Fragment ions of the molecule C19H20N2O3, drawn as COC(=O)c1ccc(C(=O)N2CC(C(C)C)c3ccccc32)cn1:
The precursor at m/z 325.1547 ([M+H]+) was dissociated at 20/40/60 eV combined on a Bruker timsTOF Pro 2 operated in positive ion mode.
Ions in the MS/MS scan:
over 30%	325.155 [C19H21N2O3+] 132.045 [C8H6NO+] 265.134 [C17H17N2O+] 188.107 [C12H14NO+] 146.097 [C10H12N+]
5 to 30%	293.129 [C18H17N2O2+] 146.061 [C9H8NO+] 160.112 [C11H14N+] 131.073 221.071 [C14H9N2O+] 179.061 [C12H7N2+] 209.071 [C13H9N2O+] 197.072 [C12H9N2O+] 222.078 [C14H10N2O+] 128.051 [C9H6N+] 283.144 [C17H19N2O2+]
